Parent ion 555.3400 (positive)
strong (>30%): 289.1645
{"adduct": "[2M+Na]+", "formula": "C13H22N4O2", "precursor_ion": "C26H44N8NaO4+", "instrument": "Bruker timsTOF Pro 2", "collision_energy": "20/40/60 eV combined", "ccs": "236.0"}
